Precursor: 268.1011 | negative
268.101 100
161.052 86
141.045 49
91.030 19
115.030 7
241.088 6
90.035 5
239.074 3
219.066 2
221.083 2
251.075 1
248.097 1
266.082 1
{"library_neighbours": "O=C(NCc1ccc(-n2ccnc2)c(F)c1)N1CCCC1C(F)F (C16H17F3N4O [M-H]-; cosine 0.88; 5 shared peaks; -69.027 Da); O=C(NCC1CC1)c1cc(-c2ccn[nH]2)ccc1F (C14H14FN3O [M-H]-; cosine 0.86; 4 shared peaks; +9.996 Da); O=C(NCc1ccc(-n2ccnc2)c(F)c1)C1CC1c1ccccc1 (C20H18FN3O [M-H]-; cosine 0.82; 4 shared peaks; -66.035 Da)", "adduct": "[M-H]-", "formula": "C14H12FN5", "rdbe": "11", "smiles": "Fc1cc(CNc2cnccn2)ccc1-n1ccnc1", "instrument": "Bruker timsTOF Pro 2", "collision_energy": "stepped 20/40/60 eV", "ccs": "163.7"}
